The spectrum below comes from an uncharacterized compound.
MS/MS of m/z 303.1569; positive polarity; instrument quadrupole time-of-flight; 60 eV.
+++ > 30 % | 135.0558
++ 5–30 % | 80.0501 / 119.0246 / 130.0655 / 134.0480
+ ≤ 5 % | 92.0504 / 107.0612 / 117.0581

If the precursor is [M+H]+, then M = 303.1569 - 1.0073 = 302.1496 Da.
Mass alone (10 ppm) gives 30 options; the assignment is C14H18N6O2, error +1.7 ppm, RDBE 9.
Product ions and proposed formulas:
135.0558 C7H7N2O+, loss of C7H12N4O
134.0480 C5H4N5+, loss of C9H15NO2
119.0246 C6H3N2O+, loss of C8H16N4O
107.0612 C6H7N2+, loss of C8H12N4O2
80.0501 C5H6N+, loss of C9H13N5O2
Taken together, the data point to rac-(3R,4R)-3-methoxy-N-(2-methylpyridin-4-yl)-4-(1H-1,2,3-triazol-4-yl)pyrrolidine-1-carboxamide (C14H18N6O2; COC1CN(C(=O)Nc2ccnc(C)c2)CC1c1c[nH]nn1).
Can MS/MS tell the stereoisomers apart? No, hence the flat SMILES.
